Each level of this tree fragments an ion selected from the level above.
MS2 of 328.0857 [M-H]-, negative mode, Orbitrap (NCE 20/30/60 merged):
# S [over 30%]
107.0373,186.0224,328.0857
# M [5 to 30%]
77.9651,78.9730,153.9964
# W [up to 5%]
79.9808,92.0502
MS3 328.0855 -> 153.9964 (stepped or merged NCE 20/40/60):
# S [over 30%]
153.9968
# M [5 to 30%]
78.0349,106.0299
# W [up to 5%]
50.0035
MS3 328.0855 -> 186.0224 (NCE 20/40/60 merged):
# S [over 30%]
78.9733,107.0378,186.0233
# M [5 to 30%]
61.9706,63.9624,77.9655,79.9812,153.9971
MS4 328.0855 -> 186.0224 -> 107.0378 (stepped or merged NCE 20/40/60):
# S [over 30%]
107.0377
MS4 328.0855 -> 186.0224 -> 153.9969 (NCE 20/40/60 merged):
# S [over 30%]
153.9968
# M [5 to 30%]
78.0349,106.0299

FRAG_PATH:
C14H18NO6S- -(C8H14O4)-> C6H4NO2S-
C14H18NO6S- -(C7H10O3)-> C7H8NO3S- -(CH3O2S)-> C6H5NO-
C14H18NO6S- -(C7H10O3)-> C7H8NO3S- -(CH4O)-> C6H4NO2S-
Question: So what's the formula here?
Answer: C14H19NO6S
Question: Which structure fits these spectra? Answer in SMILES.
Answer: COc1ccccc1S(=O)(=O)NCC1(C(=O)O)CCOCC1
